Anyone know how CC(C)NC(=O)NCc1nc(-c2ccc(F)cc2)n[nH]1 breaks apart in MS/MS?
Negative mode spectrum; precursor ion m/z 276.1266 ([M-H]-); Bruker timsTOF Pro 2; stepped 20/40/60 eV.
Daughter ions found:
mass=175.0554, height=19
mass=191.0739, height=100
mass=217.0531, height=6
mass=276.1270, height=3
